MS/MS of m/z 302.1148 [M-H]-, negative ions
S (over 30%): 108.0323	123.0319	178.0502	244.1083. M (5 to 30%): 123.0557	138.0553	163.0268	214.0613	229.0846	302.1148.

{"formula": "C15H17N3O4", "smiles": "COc1ccc(NC(=O)Cn2cc(OC)c(=O)cc2C)cn1", "instrument": "Orbitrap ID-X", "collision_energy": "merged NCE 20/30/60"}
